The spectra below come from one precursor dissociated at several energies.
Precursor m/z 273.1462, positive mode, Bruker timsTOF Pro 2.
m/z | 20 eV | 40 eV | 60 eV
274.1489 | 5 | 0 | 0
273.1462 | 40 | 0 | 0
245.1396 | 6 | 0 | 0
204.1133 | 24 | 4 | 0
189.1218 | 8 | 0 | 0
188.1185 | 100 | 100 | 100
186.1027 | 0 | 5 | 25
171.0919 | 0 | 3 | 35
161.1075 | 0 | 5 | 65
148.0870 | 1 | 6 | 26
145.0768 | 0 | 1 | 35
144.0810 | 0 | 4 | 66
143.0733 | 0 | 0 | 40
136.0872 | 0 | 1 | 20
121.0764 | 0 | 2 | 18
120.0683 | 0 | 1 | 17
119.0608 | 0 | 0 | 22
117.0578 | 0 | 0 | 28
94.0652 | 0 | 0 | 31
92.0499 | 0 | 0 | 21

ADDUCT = [M+H]+
FRAGMENTS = 204.1133 C11H14N3O+; 188.1185 C11H14N3+; 186.1027 C11H12N3+; 171.0919 C11H11N2+; 148.0870 C8H10N3+; 145.0768 C9H9N2+; 136.0872 C7H10N3+; 121.0764 C7H9N2+
FORMULA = C13H16N6O
SMILES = OC1CN(c2cc(C3CC3)ncn2)CC1n1ccnn1
